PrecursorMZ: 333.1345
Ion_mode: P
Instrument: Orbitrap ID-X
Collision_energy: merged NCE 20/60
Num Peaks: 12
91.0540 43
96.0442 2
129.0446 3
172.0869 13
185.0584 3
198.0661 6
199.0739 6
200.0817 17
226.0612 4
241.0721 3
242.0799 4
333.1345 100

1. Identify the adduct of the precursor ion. [M+H]+
2. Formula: C19H16N4O2
3. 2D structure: Cn1c(C(=O)NCc2ccccc2)cc2c(=O)n3ccccc3nc21
